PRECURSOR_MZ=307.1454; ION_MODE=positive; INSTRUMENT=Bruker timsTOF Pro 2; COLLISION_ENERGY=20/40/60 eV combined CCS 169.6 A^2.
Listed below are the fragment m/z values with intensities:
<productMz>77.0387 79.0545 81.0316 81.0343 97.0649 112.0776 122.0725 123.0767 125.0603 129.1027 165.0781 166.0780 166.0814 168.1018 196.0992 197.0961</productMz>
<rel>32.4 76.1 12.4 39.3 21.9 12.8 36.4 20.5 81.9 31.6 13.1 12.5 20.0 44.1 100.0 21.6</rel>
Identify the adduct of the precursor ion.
[M+H]+
Best-fit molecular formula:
C16H19FN2O3
SMILES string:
O=C(CN(C)C(=O)C1CC2CCC1O2)Nc1cccc(F)c1
